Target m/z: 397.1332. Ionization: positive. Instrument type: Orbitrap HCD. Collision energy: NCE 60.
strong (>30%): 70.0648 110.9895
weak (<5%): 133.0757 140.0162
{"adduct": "[M+H]+", "formula": "C20H20N4O3S", "diagnostic_ions": "70.0648 = pyrrolinium (proline/pyrrolidine immonium)", "name": "N-(2-{2-[3-(3-METHYLPHENYL)-1,2,4-OXADIAZOL-5-YL]PYRROLIDIN-1-YL}-2-OXOETHYL)THIOPHENE-2-CARBOXAMIDE", "smiles": "Cc1cccc(-c2noc(C3CCCN3C(=O)CNC(=O)c3cccs3)n2)c1"}
